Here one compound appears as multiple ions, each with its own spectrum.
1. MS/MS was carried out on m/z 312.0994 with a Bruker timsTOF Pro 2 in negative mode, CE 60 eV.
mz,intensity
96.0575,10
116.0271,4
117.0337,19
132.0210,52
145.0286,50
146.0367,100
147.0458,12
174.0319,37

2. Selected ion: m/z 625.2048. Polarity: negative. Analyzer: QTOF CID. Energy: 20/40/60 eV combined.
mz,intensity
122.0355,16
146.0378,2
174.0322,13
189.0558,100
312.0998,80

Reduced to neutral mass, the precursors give 313.1067 from 312.0994 as [M-H]-; 313.1060 from 625.2048 as [2M-H]-.
Question: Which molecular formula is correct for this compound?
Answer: C16H15N3O4
Question: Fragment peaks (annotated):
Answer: from the [2M-H]- precursor, 312.0998 C16H14N3O4-, 189.0558 C11H9O3-, 122.0355 C5H4N3O-
Question: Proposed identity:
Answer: 2-(7-methoxy-2-oxo-2H-chromen-4-yl)-N-[(1H-pyrazol-3-yl)methyl]acetamide
Question: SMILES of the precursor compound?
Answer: COc1ccc2c(CC(=O)NCc3cc[nH]n3)cc(=O)oc2c1
